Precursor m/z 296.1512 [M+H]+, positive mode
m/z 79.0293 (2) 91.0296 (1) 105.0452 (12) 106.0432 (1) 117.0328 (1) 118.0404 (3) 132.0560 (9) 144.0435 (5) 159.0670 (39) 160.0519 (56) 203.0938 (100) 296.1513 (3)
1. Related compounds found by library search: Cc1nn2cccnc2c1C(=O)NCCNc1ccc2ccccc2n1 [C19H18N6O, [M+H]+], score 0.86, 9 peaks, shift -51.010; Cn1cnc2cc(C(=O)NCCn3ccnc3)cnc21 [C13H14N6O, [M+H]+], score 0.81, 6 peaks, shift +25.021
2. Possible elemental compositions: C13H26FNOS2 (-0.2 ppm), C16H17N5O (+2.1 ppm), C13H21N5OS (-9.3 ppm); 20 CHNOPSFCl formulas within 10 ppm
3. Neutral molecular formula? C16H17N5O
4. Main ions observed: 203.0938 C10H11N4O+; 160.0519 C8H6N3O+; 159.0670 C8H7N4+; 144.0435 C9H6NO+; 132.0560 C7H6N3+
5. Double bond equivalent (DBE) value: 11
6. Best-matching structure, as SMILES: Cc1nn2cccnc2c1C(=O)NCCNc1ccccc1
7. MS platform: Bruker timsTOF Pro 2
8. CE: 20/40/60 eV combined
9. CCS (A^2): 171.1
